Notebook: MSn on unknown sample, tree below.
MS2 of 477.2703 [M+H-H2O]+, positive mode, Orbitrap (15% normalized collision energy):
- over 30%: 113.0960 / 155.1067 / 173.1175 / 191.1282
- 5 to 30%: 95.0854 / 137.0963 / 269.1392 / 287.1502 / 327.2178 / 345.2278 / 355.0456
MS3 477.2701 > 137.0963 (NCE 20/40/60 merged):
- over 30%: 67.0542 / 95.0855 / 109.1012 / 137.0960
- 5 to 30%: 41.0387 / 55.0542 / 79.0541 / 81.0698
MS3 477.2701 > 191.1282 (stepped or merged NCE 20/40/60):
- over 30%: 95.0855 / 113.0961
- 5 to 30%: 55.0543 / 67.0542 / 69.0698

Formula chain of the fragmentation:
C23H41O10+ -(C14H28O9)-> C9H13O+
C23H41O10+ -(C14H22O6)-> C9H19O4+
1. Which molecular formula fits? C23H42O11
2. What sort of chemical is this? Organic oxygen compounds > Organooxygen compounds > Carbohydrates and carbohydrate conjugates
3. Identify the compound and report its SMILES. O=C(O)CC(O)CC(OC(=O)CC(O)CC(OC1OC(CO)C(O)C1O)C(C)CC)C(C)CC
